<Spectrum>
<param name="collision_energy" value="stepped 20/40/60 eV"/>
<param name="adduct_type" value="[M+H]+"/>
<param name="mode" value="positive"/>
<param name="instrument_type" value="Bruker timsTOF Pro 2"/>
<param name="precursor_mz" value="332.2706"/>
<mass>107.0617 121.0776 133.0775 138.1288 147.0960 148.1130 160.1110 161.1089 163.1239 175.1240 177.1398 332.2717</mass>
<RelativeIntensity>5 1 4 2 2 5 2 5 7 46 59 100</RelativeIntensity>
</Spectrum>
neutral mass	331.2624
precursor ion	C20H34N3O+
fragments	177.1398 C11H17N2+, 175.1240 C11H15N2+, 163.1239 C10H15N2+, 161.1089 C10H13N2+, 107.0617 C6H7N2+
formula	C20H33N3O
rdbe	6
groups	alcohol, secondary amine, aniline nitrogen, pyridine, piperidine
smiles	CC(C)C1(O)CCC(NCc2ccc(N3CCCCC3)nc2)CC1
